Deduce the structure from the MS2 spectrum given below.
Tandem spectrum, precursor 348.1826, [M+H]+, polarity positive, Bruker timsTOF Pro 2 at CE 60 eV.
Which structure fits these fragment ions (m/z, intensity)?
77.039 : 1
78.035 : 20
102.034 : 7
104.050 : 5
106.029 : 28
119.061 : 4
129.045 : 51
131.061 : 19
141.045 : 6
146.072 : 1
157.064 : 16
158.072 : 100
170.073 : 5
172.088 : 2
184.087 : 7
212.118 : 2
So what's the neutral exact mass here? 347.1746. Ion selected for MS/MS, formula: C20H22N5O+. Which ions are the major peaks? 158.072 C9H8N3+, 131.061 C8H7N2+, 129.045 C8H5N2+, 106.029 C6H4NO+, 78.035 C5H4N+. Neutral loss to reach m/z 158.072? C11H14N2O. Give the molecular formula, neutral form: C20H21N5O. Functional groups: amide, aniline nitrogen, benzene ring, pyridine, piperidine, pyrimidine. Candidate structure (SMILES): CN(C(=O)c1cccnc1)C1CCN(c2ncnc3ccccc23)CC1.
